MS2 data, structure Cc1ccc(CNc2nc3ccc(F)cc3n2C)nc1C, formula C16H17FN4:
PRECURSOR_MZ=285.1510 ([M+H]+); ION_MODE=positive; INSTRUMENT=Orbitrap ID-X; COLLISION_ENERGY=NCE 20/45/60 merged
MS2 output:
mz 285.1512 intens 100 (C16H18FN4+)
mz 166.0775 intens 4 (C8H9FN3+)
mz 165.0697 intens 7
mz 164.0618 intens 5 (C8H7FN3+)
mz 138.0912 intens 64
mz 121.0884 intens 22
mz 120.0806 intens 31 (C8H10N+)
mz 108.0806 intens 4 (C7H10N+)
mz 103.0540 intens 3 (C8H7+)
mz 95.0489 intens 10
mz 93.0696 intens 17
mz 91.0540 intens 9 (C7H7+)
mz 80.0492 intens 2
mz 79.0540 intens 6
mz 77.0383 intens 2 (C6H5+)
